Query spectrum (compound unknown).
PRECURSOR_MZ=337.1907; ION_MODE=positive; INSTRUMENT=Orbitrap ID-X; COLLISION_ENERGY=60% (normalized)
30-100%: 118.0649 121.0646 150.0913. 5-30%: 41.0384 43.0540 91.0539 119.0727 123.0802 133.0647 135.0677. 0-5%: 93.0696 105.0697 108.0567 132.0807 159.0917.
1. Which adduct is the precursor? [M+H]+
2. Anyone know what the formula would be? C21H24N2O2
3. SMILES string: COc1ccc(C(CNC(=O)C(C)C)c2c[nH]c3ccccc23)cc1
